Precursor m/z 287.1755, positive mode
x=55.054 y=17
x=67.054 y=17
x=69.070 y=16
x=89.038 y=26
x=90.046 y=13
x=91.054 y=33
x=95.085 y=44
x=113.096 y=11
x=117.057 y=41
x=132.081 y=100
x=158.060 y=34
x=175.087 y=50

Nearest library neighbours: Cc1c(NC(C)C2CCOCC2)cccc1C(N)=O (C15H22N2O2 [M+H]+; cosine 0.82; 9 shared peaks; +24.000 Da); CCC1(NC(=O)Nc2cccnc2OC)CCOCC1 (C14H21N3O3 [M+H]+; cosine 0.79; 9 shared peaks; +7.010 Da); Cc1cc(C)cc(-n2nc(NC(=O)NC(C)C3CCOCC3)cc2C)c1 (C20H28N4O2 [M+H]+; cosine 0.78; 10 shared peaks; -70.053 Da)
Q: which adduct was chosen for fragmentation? [M+H]+
Neutral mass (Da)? 286.1681
What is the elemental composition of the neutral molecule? C17H22N2O2
PRECURSOR_FORMULA: C17H23N2O2+
Fragment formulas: 175.087 C10H11N2O+; 132.081 C9H10N+; 95.085 C7H11+
Detected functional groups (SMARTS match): amide; benzene ring; indole
Predicted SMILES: c1ccc2cc(C(=O)NC3CCOC(C)(C)C3)n(C)c2c1
Instrument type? Orbitrap ID-X, MSn scans merged into one pseudo-MS2
CE: NCE 15/20/40/60 merged
